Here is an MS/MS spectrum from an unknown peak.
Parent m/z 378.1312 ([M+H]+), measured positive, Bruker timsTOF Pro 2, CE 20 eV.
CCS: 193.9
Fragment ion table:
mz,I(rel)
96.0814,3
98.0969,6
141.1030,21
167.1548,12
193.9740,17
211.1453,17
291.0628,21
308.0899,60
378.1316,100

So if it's [M+H]+, the molecule itself is 378.1312 - 1.0073 = 377.1239 Da.
Tolerance 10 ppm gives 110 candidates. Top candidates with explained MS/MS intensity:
C11H21ClN9O2P -1.4 ppm, 100%
C18H23N3O2S2 +2.0 ppm, 100%
C10H25ClN5O6P +2.2 ppm, 100%
C15H19ClF3N5O +2.4 ppm, 100%
Tie-break: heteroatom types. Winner C18H23N3O2S2 (+2.0 ppm, RDBE 9); runner-up C11H21ClN9O2P needs more element kinds.
Annotated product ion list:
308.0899 C14H18N3OS2+, loss of C4H6O
291.0628 C14H15N2OS2+, loss of C4H9NO
211.1453 C11H19N2O2+, loss of C7H5NS2
193.9740 C8H4NOS2+, loss of C10H20N2O
141.1030 C7H13N2O+, loss of C11H11NOS2
Substructures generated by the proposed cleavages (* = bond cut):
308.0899 *NCC1CCCN(C(=O)c2cnc(-c3ccsc3)s2)C1
291.0628 *CC1CCCN(C(=O)c2cnc(-c3ccsc3)s2)C1
211.1453 *C(=O)N1CCCC(CNC(=O)CCC)C1
193.9740 *C(=O)c1cnc(-c2ccsc2)s1
The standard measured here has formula C18H23N3O2S2 and structure C1CC(CNC(=O)CCC)CN(C(=O)c2cnc(-c3ccsc3)s2)C1.
